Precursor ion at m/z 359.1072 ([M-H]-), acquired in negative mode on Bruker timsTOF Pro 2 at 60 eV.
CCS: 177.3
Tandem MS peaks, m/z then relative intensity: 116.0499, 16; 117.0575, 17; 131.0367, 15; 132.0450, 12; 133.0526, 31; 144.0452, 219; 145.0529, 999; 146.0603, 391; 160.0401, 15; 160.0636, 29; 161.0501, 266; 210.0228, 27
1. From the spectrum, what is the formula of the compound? C18H20N2O4S
2. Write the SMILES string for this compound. COc1ccc(CCNS(=O)(=O)c2ccc3c(c2)CCC(=O)N3)cc1
